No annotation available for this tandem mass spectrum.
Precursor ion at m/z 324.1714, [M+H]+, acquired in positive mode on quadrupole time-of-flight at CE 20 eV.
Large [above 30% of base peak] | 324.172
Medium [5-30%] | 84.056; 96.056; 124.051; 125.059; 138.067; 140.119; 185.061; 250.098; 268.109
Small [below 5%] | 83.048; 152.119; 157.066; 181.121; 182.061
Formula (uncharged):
C19H21N3O2
Propose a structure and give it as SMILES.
CC(C)Cn1nccc1NC(=O)COc1cccc2ccccc12
